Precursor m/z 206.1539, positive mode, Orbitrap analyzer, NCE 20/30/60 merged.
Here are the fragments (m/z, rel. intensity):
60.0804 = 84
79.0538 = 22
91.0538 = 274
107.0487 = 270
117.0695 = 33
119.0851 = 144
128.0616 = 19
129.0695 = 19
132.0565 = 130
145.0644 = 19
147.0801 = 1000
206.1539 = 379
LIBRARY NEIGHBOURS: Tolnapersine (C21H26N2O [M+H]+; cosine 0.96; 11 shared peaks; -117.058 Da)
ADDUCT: [M+H]+
NEUTRAL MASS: 205.1467
FORMULA: C13H19NO
RDBE: 5
GROUPS: phenol, secondary amine, benzene ring
SMILES: C1CC(NCCC)Cc2cccc(O)c21
